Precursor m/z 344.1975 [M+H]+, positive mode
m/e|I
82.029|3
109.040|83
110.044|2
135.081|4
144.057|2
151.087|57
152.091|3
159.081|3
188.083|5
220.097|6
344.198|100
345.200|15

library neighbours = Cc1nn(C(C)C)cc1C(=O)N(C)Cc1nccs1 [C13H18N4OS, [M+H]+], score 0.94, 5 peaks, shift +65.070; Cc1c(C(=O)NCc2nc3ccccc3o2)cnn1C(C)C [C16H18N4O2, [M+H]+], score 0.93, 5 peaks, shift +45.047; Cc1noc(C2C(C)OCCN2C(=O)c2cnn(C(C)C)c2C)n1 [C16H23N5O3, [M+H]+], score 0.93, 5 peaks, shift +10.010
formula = C19H25N3O3
fragments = 220.097 C12H14NO3+, 188.083 C10H10N3O+, 151.087 C8H11N2O+, 135.081 C9H11O+, 109.040 C5H5N2O+
smiles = COc1cccc(C2CC(O)CN2C(=O)c2cnn(C(C)C)c2C)c1
instrument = Bruker timsTOF Pro 2
collision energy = 20/40/60 eV combined
ccs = 186.3
